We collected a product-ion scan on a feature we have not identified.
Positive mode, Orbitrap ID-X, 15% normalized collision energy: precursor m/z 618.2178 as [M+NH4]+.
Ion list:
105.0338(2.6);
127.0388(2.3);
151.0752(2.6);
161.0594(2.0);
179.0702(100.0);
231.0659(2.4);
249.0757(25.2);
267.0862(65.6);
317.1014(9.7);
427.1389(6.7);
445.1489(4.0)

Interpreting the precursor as [M+NH4]+ gives M = 618.2178 - 18.0338, i.e. 600.1840 Da.
Against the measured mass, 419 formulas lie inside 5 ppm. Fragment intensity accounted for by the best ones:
C17H33N10O10PS 0.0 ppm, 100%
C31H31ClF2N2O6 +0.2 ppm, 100%
C22H27F3N10O5S +0.2 ppm, 100%
C24H25FN10O8 -0.2 ppm, 100%
C30H32O13 -0.5 ppm, 100%
Fragment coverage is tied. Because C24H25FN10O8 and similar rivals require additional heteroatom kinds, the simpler C30H32O13 is chosen (-0.5 ppm; RDBE 15).
Working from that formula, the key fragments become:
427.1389 C23H23O8+, loss of C7H13NO5
317.1014 C17H17O6+, loss of C13H19NO7
267.0862 C13H15O6+, loss of C17H21NO7
249.0757 C13H13O5+, loss of C17H23NO8
179.0702 C10H11O3+, loss of C20H25NO10
Pieces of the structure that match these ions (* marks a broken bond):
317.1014 *C12CC3C4(O)CC1(C)OC(O4)C32COC(=O)c1ccc(O)cc1
267.0862 *C1OC(COC(=O)c2ccccc2)C(O)C(O)C1O
Spectrum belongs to Benzoyloxypaeoniflorin (C30H32O13); structure given as OC12CC3(C)OC(O1)C1(COC(=O)c4ccc(O)cc4)C2CC31OC1OC(COC(=O)c2ccccc2)C(O)C(O)C1O.
Natural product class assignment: Terpenoids / Monoterpenoids / Pinane monoterpenoids
Source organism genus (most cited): Paeonia
